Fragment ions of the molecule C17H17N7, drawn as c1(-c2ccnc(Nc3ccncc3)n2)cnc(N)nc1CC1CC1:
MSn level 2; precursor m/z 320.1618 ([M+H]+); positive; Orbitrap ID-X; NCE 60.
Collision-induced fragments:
"278.1158","1.00" (C14H12N7+)|"120.0556","0.78" (C6H6N3+)|"304.1316","0.50" (C16H14N7+)|"290.1161","0.35" (C15H12N7+)|"95.0602","0.35" (C5H7N2+)|"201.1139","0.27"|"276.1002","0.24" (C14H10N7+)|"184.0874","0.24"|"157.0761","0.24"|"146.0713","0.24" (C8H8N3+)|"171.0668","0.22" (C9H7N4+)|"159.0918","0.20"
